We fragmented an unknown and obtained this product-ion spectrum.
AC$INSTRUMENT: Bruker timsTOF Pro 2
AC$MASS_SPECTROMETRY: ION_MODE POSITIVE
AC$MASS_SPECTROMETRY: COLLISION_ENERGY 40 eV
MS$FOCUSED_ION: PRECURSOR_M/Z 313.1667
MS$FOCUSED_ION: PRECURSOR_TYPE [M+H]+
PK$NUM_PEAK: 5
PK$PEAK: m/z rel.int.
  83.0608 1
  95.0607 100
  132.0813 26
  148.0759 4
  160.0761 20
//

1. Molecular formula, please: C17H20N4O2
2. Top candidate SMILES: Cn1cc(CNC(=O)CCN2C(=O)CCc3ccccc32)cn1
